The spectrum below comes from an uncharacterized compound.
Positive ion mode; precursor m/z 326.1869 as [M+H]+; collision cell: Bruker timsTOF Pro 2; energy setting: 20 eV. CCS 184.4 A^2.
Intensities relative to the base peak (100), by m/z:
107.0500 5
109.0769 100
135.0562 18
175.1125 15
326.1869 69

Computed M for [M+H]+: 326.1869 - 1.0073 = 325.1796
Formula: C19H23N3O2, +1.8 ppm, RDBE 10 (one of 26 candidates at 10 ppm).
Annotated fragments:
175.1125 C12H15O+, loss of C7H9N3O
135.0562 C7H7N2O+, loss of C12H17NO
109.0769 C6H9N2+, loss of C13H15NO2
107.0500 C7H7O+, loss of C12H17N3O
Bond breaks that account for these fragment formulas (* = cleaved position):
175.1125 *Cc1ccccc1OC1CCCC1
135.0562 *C(=O)Nc1ccncc1C
109.0769 *Nc1ccncc1C
107.0500 *Cc1ccccc1O*
This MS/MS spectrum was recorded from Cc1cnccc1NC(=O)NCc1ccccc1OC1CCCC1, which has the formula C19H23N3O2.
